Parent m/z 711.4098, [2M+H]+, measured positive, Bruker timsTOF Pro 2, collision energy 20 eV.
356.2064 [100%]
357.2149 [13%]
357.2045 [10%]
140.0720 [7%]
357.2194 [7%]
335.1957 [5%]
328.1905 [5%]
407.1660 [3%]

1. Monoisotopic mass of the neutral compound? 355.2008
2. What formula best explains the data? C19H25N5O2
3. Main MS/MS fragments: 356.2064 C19H26N5O2+; 140.0720 C7H10NO2+
4. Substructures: amide, benzene ring, piperazine
5. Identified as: 1-{4-[4-(5-ethyl-1H-1,2,4-triazol-3-yl)benzoyl]piperazin-1-yl}-2-methylpropan-1-one
6. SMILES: CCc1nc(-c2ccc(C(=O)N3CCN(C(=O)C(C)C)CC3)cc2)n[nH]1
